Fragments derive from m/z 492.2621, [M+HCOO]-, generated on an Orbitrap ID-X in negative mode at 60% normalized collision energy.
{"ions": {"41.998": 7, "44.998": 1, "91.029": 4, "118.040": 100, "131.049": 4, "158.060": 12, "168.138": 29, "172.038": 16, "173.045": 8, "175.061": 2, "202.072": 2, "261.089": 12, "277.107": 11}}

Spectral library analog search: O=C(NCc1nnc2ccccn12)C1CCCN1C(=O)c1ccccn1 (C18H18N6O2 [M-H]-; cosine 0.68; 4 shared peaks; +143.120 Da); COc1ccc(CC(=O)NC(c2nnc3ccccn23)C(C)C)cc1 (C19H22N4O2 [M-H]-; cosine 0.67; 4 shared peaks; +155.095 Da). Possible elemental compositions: C18H35ClFN9O (+0.4 ppm), C26H33N5O2 (+1.1 ppm), C16H39FN5O6P (+3.8 ppm); 37 CHNOPSFCl formulas within 5 ppm. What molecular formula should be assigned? C26H33N5O2. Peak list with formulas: 158.060 C8H6N4-, 41.998 CNO-. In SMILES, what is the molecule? CC(C)C1CCC(C(=O)NC(Cc2ccccc2)C(=O)NCc2nnc3ccccn23)CC1.
